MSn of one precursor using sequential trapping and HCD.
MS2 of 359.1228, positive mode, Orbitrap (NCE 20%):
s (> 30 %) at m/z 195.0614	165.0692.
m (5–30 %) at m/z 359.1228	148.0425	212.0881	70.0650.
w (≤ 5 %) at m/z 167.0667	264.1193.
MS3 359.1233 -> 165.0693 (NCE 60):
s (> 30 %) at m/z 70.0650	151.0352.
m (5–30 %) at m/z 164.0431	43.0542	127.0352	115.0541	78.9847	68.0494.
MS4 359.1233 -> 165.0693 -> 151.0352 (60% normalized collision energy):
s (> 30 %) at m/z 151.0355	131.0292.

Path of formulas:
C16H21F2N2O3S+ -(C11H8F2O)-> C5H13N2O2S+
State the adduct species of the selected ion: [M+H]+. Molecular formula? C16H20F2N2O3S. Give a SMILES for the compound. CC1(c2ccc(F)c(F)c2)CC1C(=O)NC1CC(NS(C)(=O)=O)C1.
